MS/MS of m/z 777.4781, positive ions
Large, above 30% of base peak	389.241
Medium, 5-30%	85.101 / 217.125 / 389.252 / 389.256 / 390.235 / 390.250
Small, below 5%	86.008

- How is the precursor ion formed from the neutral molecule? [2M+H]+
- Provide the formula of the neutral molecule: C22H32N2O4
- What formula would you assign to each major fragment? 85.101 C6H13+
- Structure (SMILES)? c1cc(OCC2CCCCC2)ccc1C(=O)N1CCC(N(C)CC(=O)O)CC1
- Which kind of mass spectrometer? Bruker timsTOF Pro 2
- Energy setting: 40 eV
